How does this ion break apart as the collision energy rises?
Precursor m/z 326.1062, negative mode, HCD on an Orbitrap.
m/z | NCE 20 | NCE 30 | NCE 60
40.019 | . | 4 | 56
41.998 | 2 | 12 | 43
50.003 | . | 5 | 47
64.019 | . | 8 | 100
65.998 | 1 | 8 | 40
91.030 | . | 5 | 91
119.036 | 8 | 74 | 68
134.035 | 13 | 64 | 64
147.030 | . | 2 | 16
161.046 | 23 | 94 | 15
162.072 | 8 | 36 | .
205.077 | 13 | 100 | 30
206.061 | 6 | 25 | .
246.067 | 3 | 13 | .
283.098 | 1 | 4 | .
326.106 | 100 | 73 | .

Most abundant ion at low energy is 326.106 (C16H13FN5O2-); at high energy it is 64.019 (C4H2N-).
1. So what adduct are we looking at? [M-H]-
2. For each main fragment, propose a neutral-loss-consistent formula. 162.072 C10H9FN-; 161.046 C7H5N4O-; 147.030 C6H3N4O-; 134.035 C6H4N3O-; 119.036 C5H3N4-; 65.998 C3NO-; 64.019 C4H2N-; 50.003 C3N-
3. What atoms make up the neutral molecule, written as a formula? C16H14FN5O2
4. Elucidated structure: CC(NC(=O)Cc1nnc(-c2cnccn2)o1)c1ccc(F)cc1
5. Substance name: N-[1-(4-FLUOROPHENYL)ETHYL]-2-[5-(PYRAZIN-2-YL)-1,3,4-OXADIAZOL-2-YL]ACETAMIDE
